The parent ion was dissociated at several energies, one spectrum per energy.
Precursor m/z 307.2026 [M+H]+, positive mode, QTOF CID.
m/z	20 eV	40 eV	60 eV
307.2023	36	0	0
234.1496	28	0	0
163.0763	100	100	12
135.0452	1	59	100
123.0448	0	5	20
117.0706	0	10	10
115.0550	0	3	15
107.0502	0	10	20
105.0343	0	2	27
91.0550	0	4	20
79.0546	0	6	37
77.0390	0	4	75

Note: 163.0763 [C10H11O2+] is the top peak at low CE, replaced by 135.0452 [C8H7O2+] once the energy is high.
Can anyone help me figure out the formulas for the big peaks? 234.1496 C14H20NO2+, 163.0763 C10H11O2+, 135.0452 C8H7O2+, 123.0448 C7H7O2+, 117.0706 C9H9+, 115.0550 C9H7+, 107.0502 C7H7O+, 105.0343 C7H5O+
Suggest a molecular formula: C17H26N2O3
Give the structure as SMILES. CC(C)C(NCc1cccc2c1OCCCO2)C(=O)N(C)C
